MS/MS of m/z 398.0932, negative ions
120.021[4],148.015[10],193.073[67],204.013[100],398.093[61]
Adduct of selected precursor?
[M-H]-
Formulas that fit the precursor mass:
C18H17N5O4S (+0.9 ppm), C21H14ClN7 (+1.4 ppm), C10H21F3N3O8P (-3.4 ppm), C17H20F2N3O2PS (+5.7 ppm), C15H19Cl2N7O2 (+6.9 ppm); 173 CHNOPSFCl formulas within 10 ppm
Suggest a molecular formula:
C18H17N5O4S
What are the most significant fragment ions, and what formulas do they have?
204.013 C10H6NO2S-, 193.073 C8H9N4O2-, 148.015 C6H2N3O2-
Compound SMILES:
CN(C)C(=O)Cn1cc(NC(=O)c2cnc(-c3ccc4c(c3)OCO4)s2)cn1
Instrument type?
Bruker timsTOF Pro 2
CE:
20 eV
Collision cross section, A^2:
204.9
